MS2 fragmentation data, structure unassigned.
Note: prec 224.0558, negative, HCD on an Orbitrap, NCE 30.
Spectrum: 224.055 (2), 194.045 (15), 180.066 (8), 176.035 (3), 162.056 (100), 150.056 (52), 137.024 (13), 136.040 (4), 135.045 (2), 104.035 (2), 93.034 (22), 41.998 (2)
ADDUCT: [M-H]-
FORMULA: C10H11NO5
GROUPS: carboxylic acid; amide; phenol; alcohol; benzene ring
SMILES: O=C(NC(CO)C(=O)O)c1ccccc1O
NAME: Madurastatin B2
